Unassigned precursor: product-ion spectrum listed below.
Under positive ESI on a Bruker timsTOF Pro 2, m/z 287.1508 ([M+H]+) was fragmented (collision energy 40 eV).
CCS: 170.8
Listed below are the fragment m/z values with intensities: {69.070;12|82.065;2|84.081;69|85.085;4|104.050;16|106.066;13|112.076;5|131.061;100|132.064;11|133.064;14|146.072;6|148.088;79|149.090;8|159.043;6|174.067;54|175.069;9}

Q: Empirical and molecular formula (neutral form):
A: C15H18N4O2
Q: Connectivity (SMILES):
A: O=C1NCCCC1(C)c1nc(-c2ncccc2CC)no1
